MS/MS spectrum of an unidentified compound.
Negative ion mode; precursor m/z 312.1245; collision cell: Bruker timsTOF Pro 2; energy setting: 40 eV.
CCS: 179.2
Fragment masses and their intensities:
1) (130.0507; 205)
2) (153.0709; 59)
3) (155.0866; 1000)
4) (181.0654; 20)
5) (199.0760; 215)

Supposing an [M-H]- ion, M works out to 312.1245 + 1.0073 = 313.1318 Da.
Neutral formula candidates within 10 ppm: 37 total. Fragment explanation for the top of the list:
C9H21FN5O4P +0.8 ppm, 100%
C18H19NO4 +1.2 ppm, 100%
C12H20N5O3P +4.5 ppm, 100%
Rather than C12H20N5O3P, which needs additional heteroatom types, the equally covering C18H19NO4 is selected (+1.2 ppm, RDBE 10).
Subformula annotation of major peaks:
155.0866 C12H11-, loss of C6H7NO4
153.0709 C12H9-, loss of C6H9NO4
130.0507 C5H8NO3-, loss of C13H10O
Pretty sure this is O=C(O)C1COCCN1C(=O)CCc1ccc2ccccc2c1 - formula checks out as C18H19NO4.
